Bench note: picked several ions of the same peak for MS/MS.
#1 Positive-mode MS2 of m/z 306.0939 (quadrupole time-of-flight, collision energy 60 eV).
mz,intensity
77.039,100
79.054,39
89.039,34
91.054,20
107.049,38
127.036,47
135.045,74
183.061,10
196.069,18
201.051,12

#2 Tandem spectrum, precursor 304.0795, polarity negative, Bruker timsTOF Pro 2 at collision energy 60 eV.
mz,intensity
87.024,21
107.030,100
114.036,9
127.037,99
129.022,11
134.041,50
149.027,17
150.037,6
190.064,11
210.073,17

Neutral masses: 305.0866 from 306.0939 as [M+H]+; 305.0868 from 304.0795 as [M-H]-.
Question: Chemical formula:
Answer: C16H13F2NO3
Question: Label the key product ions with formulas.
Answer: from the [M-H]- precursor, 210.073 C14H9FN-, 134.041 C8H5FN-, 127.037 C7H5F2-, 107.030 C7H4F-, 87.024 C7H3-
Question: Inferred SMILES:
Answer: c1c(CNC(=O)Cc2cc(F)ccc2F)cccc1C(=O)O
Question: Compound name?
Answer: 3-{[2-(2,5-difluorophenyl)acetamido]methyl}benzoic acid
